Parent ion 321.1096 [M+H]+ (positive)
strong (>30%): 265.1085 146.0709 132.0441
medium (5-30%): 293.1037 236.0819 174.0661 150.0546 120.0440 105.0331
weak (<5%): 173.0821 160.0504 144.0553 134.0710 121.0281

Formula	C16H12N6O2
Precursor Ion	C16H13N6O2+
Fragments	174.0661 C9H8N3O+; 146.0709 C8H8N3+
Smiles	O=C(Cn1nnc2ccccc2c1=O)Nc1nc2ccccc2[nH]1
Instrument	Orbitrap ID-X
Collision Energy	NCE 20%
